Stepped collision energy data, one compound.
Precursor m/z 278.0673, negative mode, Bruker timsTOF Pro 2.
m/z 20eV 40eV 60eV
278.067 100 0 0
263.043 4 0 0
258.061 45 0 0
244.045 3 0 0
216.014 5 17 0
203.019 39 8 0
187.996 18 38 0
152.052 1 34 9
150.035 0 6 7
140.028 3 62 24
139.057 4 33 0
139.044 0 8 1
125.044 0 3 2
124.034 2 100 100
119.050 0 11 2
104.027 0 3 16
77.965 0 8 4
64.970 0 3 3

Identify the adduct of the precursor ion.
[M-H]-
Product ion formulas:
258.061 C11H13FNO3S-, 216.014 C8H7FNO3S-, 203.019 C8H8FO3S-, 139.057 C8H8FO-, 119.050 C8H7O-, 104.027 C7H4O-
What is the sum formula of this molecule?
C11H15F2NO3S
Structure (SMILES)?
COc1ccc(S(=O)(=O)NCCCF)c(C)c1F
